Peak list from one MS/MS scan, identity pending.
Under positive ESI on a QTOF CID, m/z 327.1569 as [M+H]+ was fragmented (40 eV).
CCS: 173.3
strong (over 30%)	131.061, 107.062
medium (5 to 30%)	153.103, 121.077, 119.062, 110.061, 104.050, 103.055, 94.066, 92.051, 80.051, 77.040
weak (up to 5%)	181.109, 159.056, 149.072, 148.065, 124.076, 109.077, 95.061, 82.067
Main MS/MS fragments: 131.061 C8H7N2+, 119.062 C7H7N2+, 110.061 C6H8NO+, 107.062 C6H7N2+, 104.050 C7H6N+, 92.051 C6H6N+, 80.051 C5H6N+, 77.040 C6H5+. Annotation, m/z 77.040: C6H5+. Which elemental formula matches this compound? C16H18N6O2. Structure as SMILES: COC1CN(C(=O)Cn2cc3ccccc3n2)CC1c1c[nH]nn1.
